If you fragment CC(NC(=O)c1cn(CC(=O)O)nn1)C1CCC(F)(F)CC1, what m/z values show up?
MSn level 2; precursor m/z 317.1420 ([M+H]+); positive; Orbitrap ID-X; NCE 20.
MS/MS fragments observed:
297.137 88 C13H18FN4O3+
269.130 222
241.135 87
194.097 84
171.051 92 C5H7N4O3+
144.118 999 C8H15FN+
143.045 205
127.091 182 C8H12F+
126.018 130
124.112 142 C8H14N+
115.050 115
76.039 170
